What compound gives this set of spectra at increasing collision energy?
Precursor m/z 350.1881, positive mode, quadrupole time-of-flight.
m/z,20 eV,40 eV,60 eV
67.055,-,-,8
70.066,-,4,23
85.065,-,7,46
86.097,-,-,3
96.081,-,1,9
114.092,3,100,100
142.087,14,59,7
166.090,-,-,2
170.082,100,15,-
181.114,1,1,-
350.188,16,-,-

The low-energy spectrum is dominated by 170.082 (C8H12NO3+), the high-energy spectrum by 114.092 (C6H12NO+).
Question: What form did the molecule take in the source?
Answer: [M+H]+
Question: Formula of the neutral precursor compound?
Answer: C18H24FN3O3
Question: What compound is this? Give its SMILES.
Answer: CN1CCCN(C(=O)CN2CCCCC(O)C2=O)c2cc(F)ccc21
Question: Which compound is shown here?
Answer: 1-[2-(8-fluoro-5-methyl-2,3,4,5-tetrahydro-1H-1,5-benzodiazepin-1-yl)-2-oxoethyl]-3-hydroxyazepan-2-one
